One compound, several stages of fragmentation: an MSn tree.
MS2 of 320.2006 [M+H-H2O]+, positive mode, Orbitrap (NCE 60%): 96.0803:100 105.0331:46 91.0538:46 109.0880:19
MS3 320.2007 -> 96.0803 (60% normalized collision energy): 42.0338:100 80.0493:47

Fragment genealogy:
C22H26NO+ -(C16H16O)-> C6H10N+
From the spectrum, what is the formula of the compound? C22H27NO2. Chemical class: Carbonyl compounds. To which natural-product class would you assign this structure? Alkaloids / Lysine alkaloids. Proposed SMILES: CN1C(CC(=O)c2ccccc2)CCCC1CC(O)c1ccccc1. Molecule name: lobeline. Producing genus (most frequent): Lobelia.
